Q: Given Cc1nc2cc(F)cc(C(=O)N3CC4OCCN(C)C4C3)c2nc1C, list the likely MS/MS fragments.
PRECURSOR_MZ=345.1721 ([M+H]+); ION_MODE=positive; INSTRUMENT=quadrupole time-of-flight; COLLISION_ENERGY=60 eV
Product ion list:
+++ (>30%)	175.0675 [C10H8FN2+]
++ (5-30%)	128.0503 134.0409 148.0568 155.0610 160.0440 [C9H5FN2+] 174.0593 [C10H7FN2+] 203.0642 [C11H8FN2O+]
+ (<5%)	107.0302 121.0450
Ion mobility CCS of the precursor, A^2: 180.2
